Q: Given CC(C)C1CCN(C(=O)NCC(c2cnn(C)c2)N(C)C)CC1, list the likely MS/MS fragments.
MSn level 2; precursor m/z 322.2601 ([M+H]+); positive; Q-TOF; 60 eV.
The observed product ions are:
67.0542 | 0.12 (C5H7+); 69.0698 | 0.97 (C5H9+); 70.0654 | 0.06 (C4H8N+); 81.0698 | 0.08 (C6H9+); 82.0651 | 0.14 (C5H8N+); 83.0490 | 0.14 (C5H7O+); 83.0724 | 0.16 (C5H9N+); 83.0852 | 0.35 (C6H11+); 84.0808 | 0.25 (C5H10N+); 96.0811 | 0.10 (C6H10N+);
98.0591 | 0.15 (C5H8NO+); 98.0967 | 0.56 (C6H12N+); 105.0443 | 0.06 (C6H5N2+); 109.1018 | 0.17 (C8H13+); 112.0758 | 0.69 (C6H10NO+); 112.1124 | 1.00 (C7H14N+); 126.1277 | 0.13 (C8H16N+); 128.1437 | 0.21 (C8H18N+); 150.0665 | 0.10 (C7H8N3O+); 154.1232 | 0.13 (C9H16NO+)
Collision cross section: 187.1
